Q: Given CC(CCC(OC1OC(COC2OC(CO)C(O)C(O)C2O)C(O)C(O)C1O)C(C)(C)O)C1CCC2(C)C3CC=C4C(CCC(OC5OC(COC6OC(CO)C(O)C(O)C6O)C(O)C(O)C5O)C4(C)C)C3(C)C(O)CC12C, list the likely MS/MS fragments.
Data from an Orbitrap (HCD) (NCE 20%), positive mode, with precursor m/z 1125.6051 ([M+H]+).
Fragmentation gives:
[85.0282, 45] [97.0284, 14] [127.0390, 28] [145.0495, 100] [163.0601, 39] [325.1134, 32] [423.3642, 41] [441.3745, 29]
